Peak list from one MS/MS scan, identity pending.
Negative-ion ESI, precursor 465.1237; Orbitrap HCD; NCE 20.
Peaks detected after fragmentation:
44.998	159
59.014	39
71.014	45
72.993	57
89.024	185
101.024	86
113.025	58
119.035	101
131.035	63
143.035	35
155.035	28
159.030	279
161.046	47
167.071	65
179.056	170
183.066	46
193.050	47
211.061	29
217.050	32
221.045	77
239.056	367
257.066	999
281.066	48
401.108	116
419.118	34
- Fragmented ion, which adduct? [M+HCOO]-
- Empirical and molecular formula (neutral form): C17H24O12
- Anyone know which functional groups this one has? ester; alcohol; methoxy; glycoside; epoxide
- Proposed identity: Sesamoside
- Compound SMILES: COC(=O)C1=COC(OC2OC(CO)C(O)C(O)C2O)C2C3(C)OC3C(O)C12O
